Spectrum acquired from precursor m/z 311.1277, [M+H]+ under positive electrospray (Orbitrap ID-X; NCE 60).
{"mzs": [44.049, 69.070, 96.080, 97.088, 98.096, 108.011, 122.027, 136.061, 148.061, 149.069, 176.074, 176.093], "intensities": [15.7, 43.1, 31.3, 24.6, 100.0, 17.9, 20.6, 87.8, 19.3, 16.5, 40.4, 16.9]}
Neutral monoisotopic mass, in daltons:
310.1212
Give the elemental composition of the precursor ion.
C12H19N6O2S+
Q: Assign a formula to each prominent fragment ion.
176.074 C7H14NO2S+, 148.061 C6H6N5+, 136.061 C5H6N5+, 122.027 C3H8NO2S+, 98.096 C6H12N+, 97.088 C6H11N+, 96.080 C6H10N+, 69.070 C5H9+
State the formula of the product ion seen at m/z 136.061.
C5H6N5+
To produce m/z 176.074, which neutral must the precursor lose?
C5H5N5
Identify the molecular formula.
C12H18N6O2S
Anyone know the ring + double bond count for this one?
7
Does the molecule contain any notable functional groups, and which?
sulfonamide, piperidine, pyrazole, pyrimidine
Annotated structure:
CS(=O)(=O)N1CCC(CNc2ncnc3[nH]ncc23)CC1
